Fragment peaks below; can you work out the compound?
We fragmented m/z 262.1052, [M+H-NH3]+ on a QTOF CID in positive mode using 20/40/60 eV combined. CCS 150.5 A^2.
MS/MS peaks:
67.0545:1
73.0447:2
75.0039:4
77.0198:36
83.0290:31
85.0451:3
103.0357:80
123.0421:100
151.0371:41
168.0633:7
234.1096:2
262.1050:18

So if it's [M+H-NH3]+, the molecule itself is 262.1052 + 16.0193 = 278.1245 Da.
Candidates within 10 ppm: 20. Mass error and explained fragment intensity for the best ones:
C12H17F3N2O2 +0.9 ppm, 100%
C10H14N8O2 +1.8 ppm, 75%
C8H19N6O3P -4.1 ppm, 75%
C9H19ClN6O2 -4.8 ppm, 75%
C10H16F6N2 +9.7 ppm, 73%
Fragment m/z 77.0198 (C3H3F2+) is derivable from C12H17F3N2O2 only; C10H14N8O2 lacks the atoms for it.
The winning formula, C12H17F3N2O2, shows a +0.9 ppm deviation and RDBE 4.
Assign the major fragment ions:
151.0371 C6H6F3O+, loss of C6H9NO
123.0421 C5H6F3+, loss of C7H9NO2
103.0357 C5H5F2+, loss of C7H10FNO2
83.0290 C5H4F+, loss of C7H11F2NO2
77.0198 C3H3F2+, loss of C9H12FNO2
Fragment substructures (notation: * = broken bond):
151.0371 *C(=O)C1(C(F)(F)F)CCC1
123.0421 *C1(C(F)(F)F)CCC1
Identity: rac-(1R,3S)-3-[1-(trifluoromethyl)cyclobutaneamido]cyclopentane-1-carboxamide, C12H17F3N2O2, structure NC(=O)C1CCC(NC(=O)C2(C(F)(F)F)CCC2)C1.
